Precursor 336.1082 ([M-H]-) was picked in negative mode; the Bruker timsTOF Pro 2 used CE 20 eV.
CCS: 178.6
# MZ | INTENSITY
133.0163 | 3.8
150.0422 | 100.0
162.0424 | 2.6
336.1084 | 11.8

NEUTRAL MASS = 337.1150
PRECURSOR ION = C15H13F3N5O-
FRAGMENTS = 150.0422 C5H4N5O-; 133.0163 C5HN4O-
FORMULA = C15H14F3N5O
RDBE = 10
GROUPS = benzene ring; pyrazole; pyrimidine; trifluoromethyl
SMILES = CC(CNc1nc(=O)c2cn[nH]c2[nH]1)c1ccc(C(F)(F)F)cc1
